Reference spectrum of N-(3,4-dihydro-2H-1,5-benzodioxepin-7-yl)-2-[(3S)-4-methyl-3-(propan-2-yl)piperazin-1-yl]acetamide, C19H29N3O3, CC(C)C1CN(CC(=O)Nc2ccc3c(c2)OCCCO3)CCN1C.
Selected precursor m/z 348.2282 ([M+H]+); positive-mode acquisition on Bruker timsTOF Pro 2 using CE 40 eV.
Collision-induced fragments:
strong (>30%): 112.1020 155.1552
medium (5-30%): 70.0659 98.0969 166.0874 178.0867 249.1242 291.1709 348.2295
weak (<5%): 72.0814 97.0768 99.0925 100.1123 111.0915 192.1025 234.1495
Ion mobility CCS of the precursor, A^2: 189.1
